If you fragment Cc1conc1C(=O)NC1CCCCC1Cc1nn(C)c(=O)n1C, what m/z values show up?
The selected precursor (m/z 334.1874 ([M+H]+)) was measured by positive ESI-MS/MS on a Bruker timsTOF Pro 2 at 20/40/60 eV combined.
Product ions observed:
69.0453 4 <C3H5N2+> | 79.0547 4 <C6H7+> | 81.0704 11 <C6H9+> | 110.0240 8 <C5H4NO2+> | 126.0665 100 <C5H8N3O+> | 127.0508 3 <C5H7N2O2+> | 128.0823 6 <C5H10N3O+> | 140.0821 3 <C6H10N3O+> | 208.1449 94 <C11H18N3O+> | 334.1877 77 <C16H24N5O3+>.
CCS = 181.3
